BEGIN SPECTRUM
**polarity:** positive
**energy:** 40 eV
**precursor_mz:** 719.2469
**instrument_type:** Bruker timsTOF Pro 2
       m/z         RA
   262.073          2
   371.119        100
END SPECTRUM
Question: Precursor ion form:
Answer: [2M+Na]+
Question: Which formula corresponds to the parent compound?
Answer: C18H18F2N2O3
